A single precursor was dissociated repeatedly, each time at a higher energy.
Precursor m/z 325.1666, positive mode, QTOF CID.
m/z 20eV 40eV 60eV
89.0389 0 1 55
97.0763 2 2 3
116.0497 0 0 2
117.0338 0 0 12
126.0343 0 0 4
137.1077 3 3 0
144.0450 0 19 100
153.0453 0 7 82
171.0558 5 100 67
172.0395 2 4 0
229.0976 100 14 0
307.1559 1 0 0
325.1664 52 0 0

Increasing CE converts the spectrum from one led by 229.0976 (C13H13N2O2+) to one led by 144.0450 (C9H6NO+).
What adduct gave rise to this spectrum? [M+H]+
Which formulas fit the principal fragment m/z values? 229.0976 C13H13N2O2+; 171.0558 C10H7N2O+; 153.0453 C10H5N2+; 144.0450 C9H6NO+
What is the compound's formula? C18H20N4O2
Top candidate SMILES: Cc1cc(C)n(CC(C)NC(=O)c2cc3ccccc3c(=O)[nH]2)n1
